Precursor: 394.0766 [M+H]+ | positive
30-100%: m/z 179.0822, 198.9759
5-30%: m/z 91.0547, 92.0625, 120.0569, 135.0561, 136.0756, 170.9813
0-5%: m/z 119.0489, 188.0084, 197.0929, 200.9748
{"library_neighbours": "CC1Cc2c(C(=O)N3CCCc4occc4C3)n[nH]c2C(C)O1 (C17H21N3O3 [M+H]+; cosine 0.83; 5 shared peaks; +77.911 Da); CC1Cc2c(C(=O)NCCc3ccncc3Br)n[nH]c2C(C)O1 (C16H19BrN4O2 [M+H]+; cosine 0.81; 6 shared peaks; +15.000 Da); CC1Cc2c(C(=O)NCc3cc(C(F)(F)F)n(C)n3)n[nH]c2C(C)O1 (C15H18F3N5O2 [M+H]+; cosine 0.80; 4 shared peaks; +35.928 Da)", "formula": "C17H20BrN3O3", "smiles": "C1(C)Cc2c(C(=O)N3CCCc4oc(Br)cc4C3)n[nH]c2C(C)O1", "instrument": "Bruker timsTOF Pro 2", "collision_energy": "40 eV", "ccs": "184.5"}
